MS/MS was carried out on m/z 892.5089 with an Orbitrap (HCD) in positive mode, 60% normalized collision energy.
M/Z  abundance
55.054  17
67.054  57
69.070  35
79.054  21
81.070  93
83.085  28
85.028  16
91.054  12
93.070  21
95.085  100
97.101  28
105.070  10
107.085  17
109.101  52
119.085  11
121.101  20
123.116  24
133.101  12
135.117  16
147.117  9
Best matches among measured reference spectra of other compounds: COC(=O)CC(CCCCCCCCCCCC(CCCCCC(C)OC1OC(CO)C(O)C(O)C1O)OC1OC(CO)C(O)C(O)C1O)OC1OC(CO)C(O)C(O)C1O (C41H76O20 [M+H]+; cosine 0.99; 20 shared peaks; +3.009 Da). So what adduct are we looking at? [M+NH4]+. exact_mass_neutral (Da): 874.4773. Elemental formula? C40H74O20. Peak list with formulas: 109.101 C8H13+, 95.085 C7H11+, 81.070 C6H9+, 69.070 C5H9+, 67.054 C5H7+. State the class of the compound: Fatty acyl glycosides. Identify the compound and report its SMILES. CC(CCCCCC(CCCCCCCCCCCC(CC(=O)O)OC1OC(CO)C(O)C(O)C1O)OC1OC(CO)C(O)C(O)C1O)OC1OC(CO)C(O)C(O)C1O.
